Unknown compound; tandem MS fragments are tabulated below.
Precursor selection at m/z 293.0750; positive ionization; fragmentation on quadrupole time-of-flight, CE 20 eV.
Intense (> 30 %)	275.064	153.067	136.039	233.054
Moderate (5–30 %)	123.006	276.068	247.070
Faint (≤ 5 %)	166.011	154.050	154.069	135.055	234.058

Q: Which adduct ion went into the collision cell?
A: [M+H]+
Q: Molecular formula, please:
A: C11H11F3N2O4
Q: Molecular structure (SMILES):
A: O=C(O)CC(NC(=O)c1cc(C2CC2)on1)C(F)(F)F
Q: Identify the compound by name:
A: 3-[(5-cyclopropyl-1,2-oxazol-3-yl)formamido]-4,4,4-trifluorobutanoic acid
